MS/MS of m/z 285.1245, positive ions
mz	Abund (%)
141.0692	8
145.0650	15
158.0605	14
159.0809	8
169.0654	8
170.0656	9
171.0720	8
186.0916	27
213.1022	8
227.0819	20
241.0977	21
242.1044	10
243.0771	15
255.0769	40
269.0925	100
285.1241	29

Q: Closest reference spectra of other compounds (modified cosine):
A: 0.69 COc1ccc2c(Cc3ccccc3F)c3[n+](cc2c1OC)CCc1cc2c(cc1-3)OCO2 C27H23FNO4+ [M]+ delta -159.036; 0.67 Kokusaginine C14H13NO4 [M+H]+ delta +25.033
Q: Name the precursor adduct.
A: [M+H]+
Q: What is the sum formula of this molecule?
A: C16H16N2O3
Q: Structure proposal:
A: c12cc(C=Cc3nc(=O)c(OC)c[nH]3)ccc1OC(C)C2
Q: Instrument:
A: Bruker timsTOF Pro 2
Q: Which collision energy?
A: 40 eV
Q: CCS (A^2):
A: 173.3
